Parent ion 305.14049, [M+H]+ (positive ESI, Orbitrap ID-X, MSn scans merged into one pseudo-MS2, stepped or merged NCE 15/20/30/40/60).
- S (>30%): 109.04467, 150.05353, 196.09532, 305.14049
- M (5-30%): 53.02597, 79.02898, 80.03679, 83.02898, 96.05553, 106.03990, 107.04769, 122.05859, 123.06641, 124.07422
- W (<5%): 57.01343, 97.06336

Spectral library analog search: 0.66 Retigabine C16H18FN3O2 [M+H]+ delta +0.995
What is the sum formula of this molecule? C15H17FN4O2
MS2 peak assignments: 196.09532 C8H12N4O2+, 150.05353 C6H6N4O+, 124.07422 C5H8N4+, 123.06641 C5H7N4+, 109.04467 C7H6F+
Top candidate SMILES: CCOC(=O)Nc1ccc(NCc2ccc(F)cc2)nc1N
Identity: Flupirtine
